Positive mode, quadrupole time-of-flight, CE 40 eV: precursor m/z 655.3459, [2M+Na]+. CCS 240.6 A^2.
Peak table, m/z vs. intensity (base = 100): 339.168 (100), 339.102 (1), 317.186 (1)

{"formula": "C18H24N2O3", "fragments": "339.168 C18H24N2NaO3+", "rdbe": "8"}
